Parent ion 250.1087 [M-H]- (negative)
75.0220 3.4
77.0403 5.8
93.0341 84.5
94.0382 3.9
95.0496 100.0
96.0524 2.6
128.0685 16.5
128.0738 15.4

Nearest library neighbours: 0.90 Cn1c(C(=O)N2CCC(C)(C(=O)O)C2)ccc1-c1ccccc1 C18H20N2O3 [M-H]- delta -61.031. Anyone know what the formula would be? C13H17NO4. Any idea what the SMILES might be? CC1(C(=O)O)CCN(C(=O)CCc2ccco2)C1. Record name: 1-[3-(furan-2-yl)propanoyl]-3-methylpyrrolidine-3-carboxylic acid. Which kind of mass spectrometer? Bruker timsTOF Pro 2. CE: 60 eV. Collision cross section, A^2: 173.8.
